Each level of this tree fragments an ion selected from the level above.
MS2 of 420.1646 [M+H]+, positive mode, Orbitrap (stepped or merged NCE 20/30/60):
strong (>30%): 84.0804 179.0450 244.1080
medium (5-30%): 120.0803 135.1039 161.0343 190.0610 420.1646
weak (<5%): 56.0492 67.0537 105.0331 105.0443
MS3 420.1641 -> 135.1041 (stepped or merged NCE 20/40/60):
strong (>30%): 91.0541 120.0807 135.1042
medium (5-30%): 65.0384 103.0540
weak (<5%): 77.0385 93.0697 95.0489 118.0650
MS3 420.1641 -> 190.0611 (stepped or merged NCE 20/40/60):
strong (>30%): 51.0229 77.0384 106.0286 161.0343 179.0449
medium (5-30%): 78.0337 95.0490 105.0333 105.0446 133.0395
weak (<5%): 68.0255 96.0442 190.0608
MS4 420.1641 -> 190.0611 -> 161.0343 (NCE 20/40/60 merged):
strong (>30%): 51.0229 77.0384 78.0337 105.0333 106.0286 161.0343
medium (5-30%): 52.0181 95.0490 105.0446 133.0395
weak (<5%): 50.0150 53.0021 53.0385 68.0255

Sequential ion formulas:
C20H21F3N5O2+ -(C11H13F3N2)-> C9H8N3O2+ -(CH3N)-> C8H5N2O2+
1. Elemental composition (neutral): C20H20F3N5O2
2. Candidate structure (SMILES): CN(c1ncccc1C(F)(F)F)C1CCCN(C(=O)c2cc(-c3ccco3)[nH]n2)C1
